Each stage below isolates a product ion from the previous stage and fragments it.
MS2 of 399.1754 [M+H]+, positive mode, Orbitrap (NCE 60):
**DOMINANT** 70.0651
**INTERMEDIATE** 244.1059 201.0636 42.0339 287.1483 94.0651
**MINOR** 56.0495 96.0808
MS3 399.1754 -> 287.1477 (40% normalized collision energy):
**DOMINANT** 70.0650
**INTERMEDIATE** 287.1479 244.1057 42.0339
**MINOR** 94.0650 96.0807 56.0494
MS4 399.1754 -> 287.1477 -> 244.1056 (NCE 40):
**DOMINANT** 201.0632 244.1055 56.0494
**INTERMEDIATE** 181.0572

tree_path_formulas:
C17H22F3N6O2+ -(C4H4N2O2)-> C13H18F3N4+ -(C2H5N)-> C11H13F3N3+
1. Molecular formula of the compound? C17H21F3N6O2
2. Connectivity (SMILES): FC(F)(F)c1nc(C2CCN(CC(=O)Nc3ccon3)CC2)c2n1CCNC2
